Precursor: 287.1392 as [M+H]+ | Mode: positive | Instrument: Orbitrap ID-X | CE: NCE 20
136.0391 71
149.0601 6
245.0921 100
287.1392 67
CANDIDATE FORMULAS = C7H20FN6O3P (+0.2 ppm), C16H18N2O3 (+0.6 ppm), C14H20F2N2S (+1.4 ppm), C13H22ClF3O (+2.8 ppm); 14 CHNOPSFCl formulas within 5 ppm
FORMULA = C16H18N2O3
PRECURSOR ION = C16H19N2O3+
FRAGMENTS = 245.0921 C13H13N2O3+; 149.0601 C9H9O2+; 136.0391 C7H6NO2+
SMILES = O=c1cc(C(=O)Nc2ccccc2OC(C)C)ccn1C
NAME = 1-methyl-2-oxo-N-[2-(propan-2-yloxy)phenyl]-1,2-dihydropyridine-4-carboxamide
